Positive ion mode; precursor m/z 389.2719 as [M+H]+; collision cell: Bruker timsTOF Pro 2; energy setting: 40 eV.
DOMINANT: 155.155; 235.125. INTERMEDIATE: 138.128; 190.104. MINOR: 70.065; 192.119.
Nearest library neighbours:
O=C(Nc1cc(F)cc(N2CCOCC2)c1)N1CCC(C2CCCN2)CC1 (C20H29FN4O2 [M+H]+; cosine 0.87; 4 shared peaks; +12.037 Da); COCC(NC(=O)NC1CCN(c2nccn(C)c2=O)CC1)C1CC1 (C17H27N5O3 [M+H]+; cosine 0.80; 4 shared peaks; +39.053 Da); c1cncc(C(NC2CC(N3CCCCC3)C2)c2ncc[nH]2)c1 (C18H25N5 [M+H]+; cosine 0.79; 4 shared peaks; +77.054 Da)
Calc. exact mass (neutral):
388.2638
Formula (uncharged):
C22H33FN4O
Write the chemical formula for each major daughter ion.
235.125 C13H16FN2O+, 155.155 C9H19N2+, 138.128 C9H16N+
What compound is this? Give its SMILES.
O=C(NCC1CNCCC1c1ccc(F)cc1)N1CCC2(CCNCC2)CC1
Which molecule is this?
rac-N-{[(3R,4R)-4-(4-fluorophenyl)piperidin-3-yl]methyl}-3,9-diazaspiro[5.5]undecane-3-carboxamide
